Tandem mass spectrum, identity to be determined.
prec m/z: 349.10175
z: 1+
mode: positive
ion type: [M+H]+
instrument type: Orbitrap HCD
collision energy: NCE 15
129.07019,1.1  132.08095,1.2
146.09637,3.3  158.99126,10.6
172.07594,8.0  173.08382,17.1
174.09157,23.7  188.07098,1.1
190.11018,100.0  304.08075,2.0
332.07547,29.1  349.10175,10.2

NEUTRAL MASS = 348.0944
PRECURSOR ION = C17H18FN2O3S+
FRAGMENTS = 332.07547 C17H15FNO3S+, 190.11018 C11H14N2O+, 174.09157 C11H12NO+, 173.08382 C11H11NO+, 158.99126 C6H4FO2S+
NEUTRAL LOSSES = H3N (ammonia) to 332.07547
FORMULA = C17H17FN2O3S
RDBE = 10
GROUPS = lactam; sulfonamide; benzene ring; aryl fluoride
SMILES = O=C1CCC(NS(=O)(=O)c2ccc(F)cc2)C(c2ccccc2)N1
